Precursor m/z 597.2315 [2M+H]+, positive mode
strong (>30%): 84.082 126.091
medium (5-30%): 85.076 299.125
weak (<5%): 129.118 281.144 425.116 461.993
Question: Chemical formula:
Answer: C14H16F2N2O3
Question: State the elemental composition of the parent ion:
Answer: C28H33F4N4O6+
Question: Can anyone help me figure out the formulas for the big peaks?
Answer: 126.091 C7H12NO+; 84.082 C5H10N+
Question: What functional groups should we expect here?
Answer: amide; phenol; benzene ring; pyrrolidine; aryl fluoride
Question: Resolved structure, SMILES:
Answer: CC(=O)N1CCC(C)(C(=O)Nc2cc(F)cc(F)c2O)C1
Question: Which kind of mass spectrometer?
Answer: Bruker timsTOF Pro 2
Question: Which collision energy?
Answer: 60 eV
Question: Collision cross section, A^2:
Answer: 223.2
